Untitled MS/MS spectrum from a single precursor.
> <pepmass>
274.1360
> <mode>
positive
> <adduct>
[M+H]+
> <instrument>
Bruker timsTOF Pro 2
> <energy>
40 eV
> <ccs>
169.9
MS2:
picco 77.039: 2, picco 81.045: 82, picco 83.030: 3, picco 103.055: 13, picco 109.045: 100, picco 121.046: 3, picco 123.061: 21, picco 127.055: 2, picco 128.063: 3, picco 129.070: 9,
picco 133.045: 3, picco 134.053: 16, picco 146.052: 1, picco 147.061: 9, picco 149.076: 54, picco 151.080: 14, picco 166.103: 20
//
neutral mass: 273.1277
precursor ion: C15H17FN3O+
fragments: 149.076 C10H10F+, 123.061 C8H8F+, 109.045 C7H6F+
diagnostic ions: 109.045 = fluorobenzyl
formula: C15H16FN3O
rdbe: 9
groups: amide; benzene ring; pyrazole; aryl fluoride
smiles: CC1(c2ccc(F)cc2)CC1NC(=O)Cc1ccn[nH]1
